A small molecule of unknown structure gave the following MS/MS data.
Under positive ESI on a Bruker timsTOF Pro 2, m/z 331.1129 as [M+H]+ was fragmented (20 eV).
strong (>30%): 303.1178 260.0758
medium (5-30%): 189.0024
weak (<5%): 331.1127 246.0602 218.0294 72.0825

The [M+H]+ assignment implies a neutral mass of 331.1129 - 1.0073 = 330.1056 Da.
Candidate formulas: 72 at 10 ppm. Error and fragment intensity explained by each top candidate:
C12H13F3N6O2 +1.3 ppm, 100%
C14H19FN2O4S +2.0 ppm, 100%
C13H18N2O8 -2.1 ppm, 100%
Tie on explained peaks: C14H19FN2O4S vs C13H18N2O8. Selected C14H19FN2O4S at +2.0 ppm, RDBE 6.
The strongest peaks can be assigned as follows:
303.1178 C13H20FN2O3S+, loss of carbon monoxide (CO)
260.0758 C11H15FNO3S+, loss of C3H5NO
189.0024 C7H6FO3S+, loss of C7H14N2O
Fragment-to-structure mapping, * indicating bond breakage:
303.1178 *NCCCN(C(*)CC)S(=O)(=O)c1ccc(OC)cc1F
260.0758 *CN(C(*)CC)S(=O)(=O)c1ccc(OC)cc1F
189.0024 *S(=O)(=O)c1ccc(OC)cc1F
Verdict: (3R)-3-ethyl-4-(2-fluoro-4-methoxybenzenesulfonyl)-1,4-diazepan-2-one, formula C14H19FN2O4S, SMILES CCC1C(=O)NCCCN1S(=O)(=O)c1ccc(OC)cc1F.
Remember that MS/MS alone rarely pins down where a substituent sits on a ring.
